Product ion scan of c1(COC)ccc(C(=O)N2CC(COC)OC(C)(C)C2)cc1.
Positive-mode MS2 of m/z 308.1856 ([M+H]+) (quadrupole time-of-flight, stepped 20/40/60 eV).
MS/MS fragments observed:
- abundant, above 30% of base peak: 89.039 [C7H5+],149.061 [C9H9O2+],308.186 [C17H26NO4+]
- less abundant, 5-30%: 237.113 [C13H17O4+],276.160 [C16H22NO3+]
- low abundance, below 5%: 121.065 [C8H9O+],142.124 [C8H16NO+],290.176 [C17H24NO3+]
Collision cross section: 175.4
